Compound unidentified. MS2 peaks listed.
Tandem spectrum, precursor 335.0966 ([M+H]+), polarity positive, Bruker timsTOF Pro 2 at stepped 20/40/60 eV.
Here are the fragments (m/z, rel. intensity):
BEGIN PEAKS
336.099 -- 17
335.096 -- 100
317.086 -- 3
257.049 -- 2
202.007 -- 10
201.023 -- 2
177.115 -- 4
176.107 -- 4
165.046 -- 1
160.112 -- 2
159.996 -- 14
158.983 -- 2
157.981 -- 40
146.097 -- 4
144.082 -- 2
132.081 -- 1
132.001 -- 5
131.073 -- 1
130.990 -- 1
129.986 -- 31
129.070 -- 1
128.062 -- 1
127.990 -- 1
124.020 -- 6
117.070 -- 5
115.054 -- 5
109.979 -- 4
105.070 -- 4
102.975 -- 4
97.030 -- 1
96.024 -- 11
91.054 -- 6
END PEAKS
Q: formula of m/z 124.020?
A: C6H3FNO+
Q: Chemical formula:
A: C17H16ClFN2O2
Q: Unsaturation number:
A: 10
Q: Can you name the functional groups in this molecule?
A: amide, benzene ring, pyridine, morpholine, aryl fluoride, aryl chloride
Q: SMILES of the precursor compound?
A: c1cccc(C2(C)CN(C(=O)c3cncc(F)c3Cl)CCO2)c1
